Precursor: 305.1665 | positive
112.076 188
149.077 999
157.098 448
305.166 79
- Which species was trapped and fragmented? [M+H]+
- What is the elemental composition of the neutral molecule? C17H21FN2O2
- Please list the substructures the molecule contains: amide, lactam, benzene ring, aryl fluoride
- Assigned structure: c1cc(F)cc2c1C(NC(=O)C1CCCC(=O)N1C)CCC2
- Which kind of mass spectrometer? Bruker timsTOF Pro 2
- Which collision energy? 20 eV
- CCS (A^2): 176.7
